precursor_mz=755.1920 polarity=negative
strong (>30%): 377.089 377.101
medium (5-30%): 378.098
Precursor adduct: [2M-H]-. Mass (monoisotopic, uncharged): 378.0998. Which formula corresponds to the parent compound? C16H18N4O5S. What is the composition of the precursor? C32H35N8O10S2-. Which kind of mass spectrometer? Bruker timsTOF Pro 2. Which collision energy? 20 eV. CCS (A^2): 244.7.
